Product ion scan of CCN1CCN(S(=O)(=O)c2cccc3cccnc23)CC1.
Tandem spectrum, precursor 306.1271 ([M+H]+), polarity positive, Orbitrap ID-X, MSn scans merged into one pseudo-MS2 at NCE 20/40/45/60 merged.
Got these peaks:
42.0338 4% (C2H4N+)
56.0494 5% (C3H6N+)
57.0571 6% (C3H7N+)
58.0650 29% (C3H8N+)
70.0650 6% (C4H8N+)
71.0728 3% (C4H9N+)
72.0806 57% (C4H10N+)
75.0228 3%
84.0806 5% (C5H10N+)
99.0915 13% (C5H11N2+)
112.0992 4% (C6H12N2+)
113.1071 13% (C6H13N2+)
114.1148 5% (C6H14N2+)
128.0494 15% (C9H6N+)
129.0446 4%
146.0600 5%
192.0113 7% (C9H6NO2S+)
210.0221 4%
235.0536 12% (C11H11N2O2S+)
306.1271 100% (C15H20N3O2S+)
